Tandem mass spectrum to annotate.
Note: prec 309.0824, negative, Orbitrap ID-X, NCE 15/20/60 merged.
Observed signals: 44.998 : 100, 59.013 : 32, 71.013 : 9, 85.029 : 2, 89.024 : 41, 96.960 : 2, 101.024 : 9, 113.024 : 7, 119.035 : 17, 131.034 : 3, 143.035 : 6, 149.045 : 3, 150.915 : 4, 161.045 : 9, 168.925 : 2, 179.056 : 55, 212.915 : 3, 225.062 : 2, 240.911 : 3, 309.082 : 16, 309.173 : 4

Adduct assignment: [M+HCOO]-. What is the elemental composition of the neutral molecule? C10H16O8. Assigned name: Kinsenoside. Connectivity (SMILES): O=C1CC(OC2OC(CO)C(O)C(O)C2O)CO1.
